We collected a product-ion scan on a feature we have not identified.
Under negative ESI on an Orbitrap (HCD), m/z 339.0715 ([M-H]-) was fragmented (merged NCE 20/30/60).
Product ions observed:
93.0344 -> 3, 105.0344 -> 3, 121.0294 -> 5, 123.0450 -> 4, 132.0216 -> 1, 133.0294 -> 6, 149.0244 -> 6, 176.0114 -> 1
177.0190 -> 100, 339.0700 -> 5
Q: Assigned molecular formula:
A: C15H16O9
Q: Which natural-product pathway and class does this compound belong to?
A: Shikimates and Phenylpropanoids > Coumarins
Q: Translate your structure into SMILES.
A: O=c1ccc2ccc(O)c(OC3OC(CO)C(O)C(O)C3O)c2o1
Q: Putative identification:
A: Daphnetin-8-glucoside
Q: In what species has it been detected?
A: Rhododendron lepidotum, Daphne oleoides, Daphne tangutica and others
